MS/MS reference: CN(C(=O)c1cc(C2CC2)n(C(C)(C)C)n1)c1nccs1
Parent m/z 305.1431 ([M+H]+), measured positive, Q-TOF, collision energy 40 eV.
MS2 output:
77.0390 ... 8%;
115.0328 ... 29%;
135.0558 ... 100%;
148.0874 ... 2%
